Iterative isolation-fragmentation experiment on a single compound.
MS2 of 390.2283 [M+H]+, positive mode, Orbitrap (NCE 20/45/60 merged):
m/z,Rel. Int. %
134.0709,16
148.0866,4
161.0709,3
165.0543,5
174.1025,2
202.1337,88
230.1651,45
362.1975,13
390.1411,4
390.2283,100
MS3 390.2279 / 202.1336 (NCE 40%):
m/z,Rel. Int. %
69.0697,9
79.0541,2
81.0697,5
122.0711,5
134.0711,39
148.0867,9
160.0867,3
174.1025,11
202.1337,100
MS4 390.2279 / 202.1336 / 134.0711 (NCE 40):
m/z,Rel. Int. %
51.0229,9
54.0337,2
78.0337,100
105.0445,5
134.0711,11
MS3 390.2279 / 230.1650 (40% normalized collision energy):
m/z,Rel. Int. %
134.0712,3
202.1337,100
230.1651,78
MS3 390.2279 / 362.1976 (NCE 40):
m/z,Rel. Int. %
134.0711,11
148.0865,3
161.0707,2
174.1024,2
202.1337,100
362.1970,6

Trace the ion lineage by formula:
C23H28N5O+, minus C11H12N2O gives C12H16N3+, minus C5H8 gives C7H8N3+
C23H28N5O+, minus C9H8N2O gives C14H20N3+
C23H28N5O+, minus C2H4 gives C21H24N5O+
Give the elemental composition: C23H27N5O
What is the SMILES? n1c(C)n(CC2CCN(c3cc(C4CCC4)ncn3)CC2)c(=O)c2ccccc12
